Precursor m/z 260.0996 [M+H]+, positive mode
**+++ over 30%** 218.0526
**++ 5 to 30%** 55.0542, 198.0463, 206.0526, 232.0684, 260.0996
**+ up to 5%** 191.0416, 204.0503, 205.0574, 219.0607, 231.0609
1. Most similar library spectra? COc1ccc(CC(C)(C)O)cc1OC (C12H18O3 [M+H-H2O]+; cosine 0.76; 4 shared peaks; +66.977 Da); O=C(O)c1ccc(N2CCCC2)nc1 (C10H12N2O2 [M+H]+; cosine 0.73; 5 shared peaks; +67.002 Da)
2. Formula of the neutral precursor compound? C14H11F2N3
3. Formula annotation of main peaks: 232.0684 C12H8F2N3+; 218.0526 C11H6F2N3+; 206.0526 C10H6F2N3+; 198.0463 C11H5FN3+; 191.0416 C10H5F2N2+; 55.0542 C4H7+
4. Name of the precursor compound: 6,8-difluoro-4-(pyrrolidin-1-yl)quinoline-3-carbonitrile
5. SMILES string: N#Cc1cnc2c(F)cc(F)cc2c1N1CCCC1
6. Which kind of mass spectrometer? Orbitrap ID-X
7. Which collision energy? NCE 45%
